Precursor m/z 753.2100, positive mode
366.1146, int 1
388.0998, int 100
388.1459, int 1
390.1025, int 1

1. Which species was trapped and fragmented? [2M+Na]+
2. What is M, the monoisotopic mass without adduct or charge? 365.1100
3. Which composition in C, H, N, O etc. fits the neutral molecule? C16H14F3N5O2
4. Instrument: Bruker timsTOF Pro 2
5. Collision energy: 40 eV
6. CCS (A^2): 246.1
